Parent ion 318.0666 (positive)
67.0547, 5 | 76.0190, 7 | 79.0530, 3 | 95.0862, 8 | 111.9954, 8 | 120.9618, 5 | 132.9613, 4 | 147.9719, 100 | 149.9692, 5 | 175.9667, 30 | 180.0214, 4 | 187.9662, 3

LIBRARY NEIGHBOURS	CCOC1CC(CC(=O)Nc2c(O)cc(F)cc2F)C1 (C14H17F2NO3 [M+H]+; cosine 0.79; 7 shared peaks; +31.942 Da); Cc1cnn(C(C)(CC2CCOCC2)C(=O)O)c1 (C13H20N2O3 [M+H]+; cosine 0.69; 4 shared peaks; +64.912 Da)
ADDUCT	[M+H]+
CANDIDATE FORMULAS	C9H14ClF2N3O5 (+1.0 ppm), C11H16N3O4PS (-1.9 ppm), C18H8FN3O2 (-2.3 ppm), C14H17Cl2NO3 (+2.4 ppm); 66 CHNOPSFCl formulas within 10 ppm
FORMULA	C14H17Cl2NO3
FRAGMENTS	175.9667 C6H4Cl2NO+; 147.9719 C5H4Cl2N+; 95.0862 C7H11+
RDBE	6
SMILES	CC1CC(C(=O)Nc2cc(Cl)cc(Cl)c2O)CC(C)O1
INSTRUMENT	Bruker timsTOF Pro 2
COLLISION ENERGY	60 eV
CCS	173.3
